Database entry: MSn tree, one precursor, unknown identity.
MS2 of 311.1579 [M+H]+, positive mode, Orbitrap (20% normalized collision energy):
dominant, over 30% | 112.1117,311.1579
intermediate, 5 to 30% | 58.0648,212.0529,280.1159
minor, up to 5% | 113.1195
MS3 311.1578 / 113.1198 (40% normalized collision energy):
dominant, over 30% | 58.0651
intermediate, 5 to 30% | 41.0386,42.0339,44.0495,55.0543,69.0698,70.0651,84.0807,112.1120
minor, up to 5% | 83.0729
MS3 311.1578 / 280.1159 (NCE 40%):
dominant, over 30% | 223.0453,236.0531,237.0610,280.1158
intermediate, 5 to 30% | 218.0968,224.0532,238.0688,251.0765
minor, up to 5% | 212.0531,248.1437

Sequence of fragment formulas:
C19H23N2S+, minus C12H8NS gives C7H15N+
C19H23N2S+, minus CH5N gives C18H18NS+
Suggest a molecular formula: C19H22N2S
What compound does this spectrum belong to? Pecazine
In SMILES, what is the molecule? C1CCC(CN2c3ccccc3Sc3ccccc32)CN1C
